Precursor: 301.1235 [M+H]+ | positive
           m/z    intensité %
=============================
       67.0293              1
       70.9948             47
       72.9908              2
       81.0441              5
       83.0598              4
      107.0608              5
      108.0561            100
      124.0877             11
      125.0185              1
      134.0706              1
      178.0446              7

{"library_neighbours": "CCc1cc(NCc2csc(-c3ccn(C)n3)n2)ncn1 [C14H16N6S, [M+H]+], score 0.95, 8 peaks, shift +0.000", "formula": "C14H16N6S", "precursor_ion": "C14H17N6S+", "rdbe": "10", "smiles": "Cc1cc(NCc2csc(-c3ccn(C)n3)n2)nc(C)n1", "instrument": "Bruker timsTOF Pro 2", "collision_energy": "60 eV", "ccs": "174.3"}
